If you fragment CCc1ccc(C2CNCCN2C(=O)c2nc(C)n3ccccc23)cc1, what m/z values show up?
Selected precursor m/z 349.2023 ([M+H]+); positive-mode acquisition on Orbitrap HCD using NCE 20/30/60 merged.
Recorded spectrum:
strong (>30%): 159.0552 [C9H7N2O+] 202.0975 [C11H12N3O+]
medium (5-30%): 131.0603 [C8H7N2+] 158.0712 [C9H8N3+] 349.2022 [C21H25N4O+]
weak (<5%): 74.0963 105.0446 331.1920 [C21H23N4+]
